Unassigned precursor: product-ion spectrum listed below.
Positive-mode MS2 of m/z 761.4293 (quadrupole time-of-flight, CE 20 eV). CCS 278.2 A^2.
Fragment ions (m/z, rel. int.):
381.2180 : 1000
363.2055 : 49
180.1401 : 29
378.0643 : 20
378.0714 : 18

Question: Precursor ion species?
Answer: [2M+H]+
Question: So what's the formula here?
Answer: C23H28N2O3
Question: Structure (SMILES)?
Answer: Cc1ccc(CC(CO)CNC(=O)CNC(=O)c2ccc3c(c2)CCC3)cc1
